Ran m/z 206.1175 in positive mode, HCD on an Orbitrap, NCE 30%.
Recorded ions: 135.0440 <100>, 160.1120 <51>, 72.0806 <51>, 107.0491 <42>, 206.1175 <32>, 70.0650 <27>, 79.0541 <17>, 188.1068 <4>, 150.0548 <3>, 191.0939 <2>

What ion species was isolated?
[M+H]+
Precursor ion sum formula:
C12H16NO2+
For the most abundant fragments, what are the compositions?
160.1120 C11H14N+; 135.0440 C8H7O2+; 107.0491 C7H7O+; 72.0806 C4H10N+; 70.0650 C4H8N+
Formula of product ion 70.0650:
C4H8N+
Determine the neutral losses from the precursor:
CH2O2 (formic acid (or H2O + CO)) to 160.1120, C4H9N (pyrrolidine) to 135.0440
Signature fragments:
70.0650 = pyrrolinium (proline/pyrrolidine immonium)
Give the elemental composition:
C12H15NO2
Determine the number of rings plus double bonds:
6
Tentative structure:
c1cccc(C(C(=O)O)N2CCCC2)c1
